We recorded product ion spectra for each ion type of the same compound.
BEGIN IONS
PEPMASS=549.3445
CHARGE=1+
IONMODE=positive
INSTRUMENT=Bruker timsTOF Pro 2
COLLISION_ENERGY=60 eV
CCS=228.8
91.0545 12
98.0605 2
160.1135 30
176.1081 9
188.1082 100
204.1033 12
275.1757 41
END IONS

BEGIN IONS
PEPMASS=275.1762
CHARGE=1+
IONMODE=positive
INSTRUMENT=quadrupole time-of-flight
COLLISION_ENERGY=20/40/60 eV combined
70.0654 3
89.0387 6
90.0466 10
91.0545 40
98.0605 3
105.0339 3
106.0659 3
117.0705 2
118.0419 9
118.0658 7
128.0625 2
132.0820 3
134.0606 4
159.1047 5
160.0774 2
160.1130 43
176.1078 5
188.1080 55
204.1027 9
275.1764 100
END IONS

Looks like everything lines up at 274.1686 from 549.3445 as [2M+H]+, 274.1689 from 275.1762 as [M+H]+ neutral.
- What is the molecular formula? C16H22N2O2
- What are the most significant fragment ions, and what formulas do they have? from the [M+H]+ precursor, 204.1027 C12H14NO2+; 188.1080 C12H14NO+; 160.1130 C11H14N+; 91.0545 C7H7+; 90.0466 C7H6+
- Any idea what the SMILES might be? CC(C)C(=O)NCc1ccc(C(=O)N2CCCC2)cc1
